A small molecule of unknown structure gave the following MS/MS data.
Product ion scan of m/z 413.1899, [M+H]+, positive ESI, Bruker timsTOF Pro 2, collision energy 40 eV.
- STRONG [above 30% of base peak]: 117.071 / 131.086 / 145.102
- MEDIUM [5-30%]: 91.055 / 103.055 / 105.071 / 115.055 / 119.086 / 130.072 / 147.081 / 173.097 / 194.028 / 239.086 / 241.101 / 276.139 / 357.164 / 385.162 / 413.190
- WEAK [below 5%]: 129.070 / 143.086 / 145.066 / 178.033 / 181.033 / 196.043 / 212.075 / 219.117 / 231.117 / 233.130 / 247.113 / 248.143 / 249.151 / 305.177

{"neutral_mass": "412.1821", "precursor_ion": "C23H29N2O3S+", "fragments": "145.102 C11H13+, 131.086 C10H11+, 117.071 C9H9+", "diagnostic_ions": "91.055 = benzyl/tropylium", "formula": "C23H28N2O3S", "rdbe": "11", "groups": "amide; sulfonamide; benzene ring", "smiles": "Cc1cccc(C2(C(=O)N3CCc4c(cccc4S(=O)(=O)N(C)C)C3)CCC2)c1"}
